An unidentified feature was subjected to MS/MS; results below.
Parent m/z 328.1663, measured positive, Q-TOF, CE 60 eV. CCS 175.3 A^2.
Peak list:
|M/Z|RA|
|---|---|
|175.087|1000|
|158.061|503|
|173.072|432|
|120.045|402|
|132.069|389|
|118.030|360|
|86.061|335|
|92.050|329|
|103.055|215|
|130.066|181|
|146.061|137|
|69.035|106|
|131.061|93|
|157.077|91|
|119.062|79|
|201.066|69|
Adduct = [M+H]+
Formula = C18H21N3O3
Smiles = Cc1cnc(-c2cccc(NC(=O)CCCNC(=O)C3CC3)c2)o1
